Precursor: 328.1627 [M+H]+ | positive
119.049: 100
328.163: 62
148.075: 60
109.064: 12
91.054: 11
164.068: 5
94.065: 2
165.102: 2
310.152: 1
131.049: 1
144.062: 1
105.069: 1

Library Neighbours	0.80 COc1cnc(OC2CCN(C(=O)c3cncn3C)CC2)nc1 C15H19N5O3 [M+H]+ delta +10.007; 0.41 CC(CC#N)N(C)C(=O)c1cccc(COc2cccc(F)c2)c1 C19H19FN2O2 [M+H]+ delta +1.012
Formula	C16H20F3N3O
Smiles	NCCc1ccc(C(=O)NCC23CNCC2(C(F)(F)F)C3)cc1
Instrument	Orbitrap ID-X
Collision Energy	merged NCE 15/20/30/60
